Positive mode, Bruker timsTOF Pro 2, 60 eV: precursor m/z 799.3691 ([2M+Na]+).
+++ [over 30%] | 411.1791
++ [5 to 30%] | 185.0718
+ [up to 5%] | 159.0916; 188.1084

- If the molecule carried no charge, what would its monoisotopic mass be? 388.1899
- Which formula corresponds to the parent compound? C23H24N4O2
- Label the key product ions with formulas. 411.1791 C23H24N4NaO2+, 188.1084 C12H14NO+, 185.0718 C11H9N2O+
- How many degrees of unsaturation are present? 14
- Substructures: amide; lactam; benzene ring; pyrazole
- Structural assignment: Cc1nn(-c2ccccc2)cc1C(=O)NCc1ccccc1CN1CCCC1=O
- Which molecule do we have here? 3-methyl-N-({2-[(2-oxopyrrolidin-1-yl)methyl]phenyl}methyl)-1-phenyl-1H-pyrazole-4-carboxamide
